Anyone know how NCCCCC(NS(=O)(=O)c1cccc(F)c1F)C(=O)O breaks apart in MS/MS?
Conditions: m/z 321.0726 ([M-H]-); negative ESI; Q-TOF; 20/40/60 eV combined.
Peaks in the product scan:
strong (>30%): 113.0215 191.9938 321.0733
medium (5-30%): 77.9656 93.0146 110.0407 128.0319 171.9869 174.0037 176.9825
weak (<5%): 95.0297 158.9924
